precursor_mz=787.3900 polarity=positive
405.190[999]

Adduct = [2M+Na]+
Formula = C21H26N4O3
Fragments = 405.190 C21H26N4NaO3+
Instrument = Bruker timsTOF Pro 2
Collision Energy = 20 eV
Ccs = 287.8
